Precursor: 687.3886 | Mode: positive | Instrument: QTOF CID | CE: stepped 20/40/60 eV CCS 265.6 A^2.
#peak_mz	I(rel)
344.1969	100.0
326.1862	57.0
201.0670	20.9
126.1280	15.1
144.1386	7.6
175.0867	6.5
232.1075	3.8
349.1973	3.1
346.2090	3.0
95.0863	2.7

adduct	[2M+H]+
neutral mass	343.1896
formula	C19H25N3O3
rdbe	9
smiles	CN(CC1CCCCC1O)C(=O)NCc1cc(=O)[nH]c2ccccc12
name	3-[(2-hydroxycyclohexyl)methyl]-3-methyl-1-[(2-oxo-1,2-dihydroquinolin-4-yl)methyl]urea
